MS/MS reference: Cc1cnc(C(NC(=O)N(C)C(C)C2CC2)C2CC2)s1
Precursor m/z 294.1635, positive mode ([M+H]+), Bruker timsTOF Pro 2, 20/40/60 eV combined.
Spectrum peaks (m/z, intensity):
(69.070 2) = C5H9+,(100.113 7) = C6H14N+,(112.023 3) = C5H6NS+,(137.030 18) = C7H7NS+,(150.038 22) = C8H8NS+,(152.054 100) = C8H10NS+,(154.050 6),(195.060 27) = C9H11N2OS+
